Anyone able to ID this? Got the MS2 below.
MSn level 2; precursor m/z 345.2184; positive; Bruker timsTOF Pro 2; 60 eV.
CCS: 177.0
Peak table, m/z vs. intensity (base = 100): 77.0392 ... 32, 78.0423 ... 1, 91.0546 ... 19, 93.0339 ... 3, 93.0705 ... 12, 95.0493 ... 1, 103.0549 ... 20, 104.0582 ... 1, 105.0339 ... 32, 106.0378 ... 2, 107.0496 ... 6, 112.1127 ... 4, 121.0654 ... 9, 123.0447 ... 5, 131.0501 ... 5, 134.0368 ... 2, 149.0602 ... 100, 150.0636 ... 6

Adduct [M+H]+ -> M = 345.2184 - 1.0073 = 344.2111 Da
10 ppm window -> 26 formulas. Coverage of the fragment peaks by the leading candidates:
C20H28N2O3 +3.3 ppm, 98%
C14H29N6O2P +6.3 ppm, 95%
C13H25FN8O2 +7.8 ppm, 95%
C17H30ClFN4 -9.2 ppm, 86%
Top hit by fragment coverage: C20H28N2O3 [+3.3 ppm, RDBE 8]
Product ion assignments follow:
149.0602 C9H9O2+, loss of C11H20N2O
105.0339 C7H5O+, loss of C13H24N2O2
103.0549 C8H7+, loss of C12H22N2O3
91.0546 C7H7+, loss of C13H22N2O3; benzyl/tropylium
77.0392 C6H5+, loss of C14H24N2O3; phenyl
Proposed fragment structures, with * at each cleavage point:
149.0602 *Cc1cccc2c1OCCO2
The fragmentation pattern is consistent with C1C(CC)C(NCc2cccc3c2OCCO3)CCN1C(=O)C1CC1, formula C20H28N2O3.
